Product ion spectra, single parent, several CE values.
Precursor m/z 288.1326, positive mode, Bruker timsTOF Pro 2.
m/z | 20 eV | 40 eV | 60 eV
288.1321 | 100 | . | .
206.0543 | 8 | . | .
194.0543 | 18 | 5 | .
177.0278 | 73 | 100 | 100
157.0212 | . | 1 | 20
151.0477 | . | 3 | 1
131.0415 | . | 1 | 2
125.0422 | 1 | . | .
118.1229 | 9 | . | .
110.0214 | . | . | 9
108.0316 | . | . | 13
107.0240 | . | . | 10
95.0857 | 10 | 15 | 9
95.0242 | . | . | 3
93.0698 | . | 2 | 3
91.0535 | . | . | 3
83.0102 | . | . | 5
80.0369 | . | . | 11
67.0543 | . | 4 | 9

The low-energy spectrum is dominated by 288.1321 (C13H17F3N3O+), the high-energy spectrum by 177.0278 (C6H4F3N2O+).
What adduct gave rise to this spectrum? [M+H-CH3OH]+
What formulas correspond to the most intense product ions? 194.0543 C6H7F3N3O+; 177.0278 C6H4F3N2O+; 157.0212 C6H3F2N2O+; 108.0316 C5H4N2O+; 107.0240 C5H3N2O+; 95.0857 C7H11+; 80.0369 C4H4N2+
Proposed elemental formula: C14H20F3N3O2
Structure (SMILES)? C(F)(F)(F)Cn1cc(C(=O)NCC2(OC)CCCCC2)cn1
